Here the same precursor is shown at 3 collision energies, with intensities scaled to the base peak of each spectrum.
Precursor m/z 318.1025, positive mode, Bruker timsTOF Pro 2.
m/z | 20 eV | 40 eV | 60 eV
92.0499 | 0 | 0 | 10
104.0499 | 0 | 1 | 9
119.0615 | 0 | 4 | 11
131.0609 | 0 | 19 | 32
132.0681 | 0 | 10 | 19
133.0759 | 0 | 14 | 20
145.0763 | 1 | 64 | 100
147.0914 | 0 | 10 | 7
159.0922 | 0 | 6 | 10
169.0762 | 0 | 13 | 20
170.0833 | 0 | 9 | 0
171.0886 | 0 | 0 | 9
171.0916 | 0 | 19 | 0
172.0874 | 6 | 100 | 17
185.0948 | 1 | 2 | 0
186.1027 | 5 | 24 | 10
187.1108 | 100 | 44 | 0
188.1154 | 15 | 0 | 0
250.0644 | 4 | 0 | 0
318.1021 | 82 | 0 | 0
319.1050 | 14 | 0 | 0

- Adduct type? [M+H]+
- Assign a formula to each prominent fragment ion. 186.1027 C11H12N3+; 172.0874 C10H10N3+; 171.0916 C11H11N2+; 169.0762 C11H9N2+
- So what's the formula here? C14H15N5O2S
- SMILES: Cc1cc(C)n(-c2ccccc2NS(=O)(=O)c2cn[nH]c2)n1
- Molecule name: N-[2-(3,5-dimethyl-1H-pyrazol-1-yl)phenyl]-1H-pyrazole-4-sulfonamide
